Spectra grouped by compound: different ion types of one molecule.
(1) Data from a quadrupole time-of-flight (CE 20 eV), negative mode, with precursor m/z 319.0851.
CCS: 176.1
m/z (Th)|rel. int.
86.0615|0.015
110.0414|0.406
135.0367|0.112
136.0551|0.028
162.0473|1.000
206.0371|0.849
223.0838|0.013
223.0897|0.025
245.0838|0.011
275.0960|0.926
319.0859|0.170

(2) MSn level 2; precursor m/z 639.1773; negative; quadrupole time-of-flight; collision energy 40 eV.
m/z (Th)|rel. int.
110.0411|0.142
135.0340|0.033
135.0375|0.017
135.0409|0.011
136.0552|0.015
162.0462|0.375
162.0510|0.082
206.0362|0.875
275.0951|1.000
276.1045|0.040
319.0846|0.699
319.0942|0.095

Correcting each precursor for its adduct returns 320.0924 from 319.0851 as [M-H]-, 320.0923 from 639.1773 as [2M-H]-.
- Empirical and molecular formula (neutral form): C14H13FN4O4
- Which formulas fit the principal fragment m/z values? from the [2M-H]- precursor, 319.0846 C14H12FN4O4-, 275.0951 C13H12FN4O2-, 162.0462 C8H5FN3-
- Library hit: 4-[2-(4-fluorophenyl)-2H-1,2,3-triazole-4-carbonyl]morpholine-3-carboxylic acid
- 2D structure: C(=O)(O)C1COCCN1C(=O)c1cnn(-c2ccc(F)cc2)n1
